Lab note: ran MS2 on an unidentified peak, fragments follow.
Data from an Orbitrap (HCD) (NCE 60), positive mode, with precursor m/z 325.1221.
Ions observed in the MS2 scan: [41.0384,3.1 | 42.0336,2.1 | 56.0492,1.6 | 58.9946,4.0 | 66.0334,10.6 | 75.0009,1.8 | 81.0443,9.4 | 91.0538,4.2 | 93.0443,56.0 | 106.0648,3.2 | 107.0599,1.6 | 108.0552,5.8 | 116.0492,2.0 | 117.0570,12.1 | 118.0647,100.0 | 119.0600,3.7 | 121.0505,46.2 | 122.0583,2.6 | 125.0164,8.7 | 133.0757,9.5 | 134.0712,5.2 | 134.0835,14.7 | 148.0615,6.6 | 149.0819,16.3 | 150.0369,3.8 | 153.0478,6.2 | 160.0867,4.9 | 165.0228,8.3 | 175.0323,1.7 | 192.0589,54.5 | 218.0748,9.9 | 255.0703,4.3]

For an [M+H]+ ion, the uncharged species has mass 325.1221 - 1.0073 = 324.1148 Da.
How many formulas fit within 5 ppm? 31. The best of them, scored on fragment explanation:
C15H18ClFN4O -1.5 ppm, 93%
C16H16N6S -2.8 ppm, 100%
C10H15F3N6O3 -2.9 ppm, 91%
C11H19F2N4O3P -4.5 ppm, 93%
Assigned: C16H16N6S; ppm error -2.8; rings + double bonds 12.
Can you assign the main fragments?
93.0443 C5H5N2+, loss of C11H12N4S
91.0538 C7H7+, loss of C9H10N6S
81.0443 C4H5N2+, loss of C12H12N4S
66.0334 C4H4N+, loss of C12H13N5S
These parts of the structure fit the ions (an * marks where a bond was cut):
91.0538 *c1ccc(C)cc1
81.0443 *c1cc(C)nn1*
Result: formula C16H16N6S, SMILES n1c(C)cc(-c2nn3c(-c4ccc(C)cc4)nnc3s2)n1CC
